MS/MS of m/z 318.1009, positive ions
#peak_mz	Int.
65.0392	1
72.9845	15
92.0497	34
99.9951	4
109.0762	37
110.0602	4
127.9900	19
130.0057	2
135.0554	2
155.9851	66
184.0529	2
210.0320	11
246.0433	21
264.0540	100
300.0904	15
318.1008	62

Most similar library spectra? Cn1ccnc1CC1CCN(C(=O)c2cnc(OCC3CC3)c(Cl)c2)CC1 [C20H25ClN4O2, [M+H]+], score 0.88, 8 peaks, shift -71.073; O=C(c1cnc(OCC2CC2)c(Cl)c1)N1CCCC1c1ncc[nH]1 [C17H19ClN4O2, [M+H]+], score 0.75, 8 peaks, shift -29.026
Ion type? [M+H]+
Q: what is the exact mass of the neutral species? 317.0931
Which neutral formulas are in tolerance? C16H16ClN3O2 (+1.6 ppm), C10H16F4N3O2P (+6.3 ppm), C11H18F3NO4S (+8.7 ppm); 55 CHNOPSFCl formulas within 10 ppm
Based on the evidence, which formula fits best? C16H16ClN3O2
What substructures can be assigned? amide; pyridine; aryl chloride
Predicted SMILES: N(C(=O)c1cnc(OCC2CC2)c(Cl)c1)c1cc(C)ccn1
Instrument: Bruker timsTOF Pro 2
Collision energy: 20/40/60 eV combined
CCS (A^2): 181.1
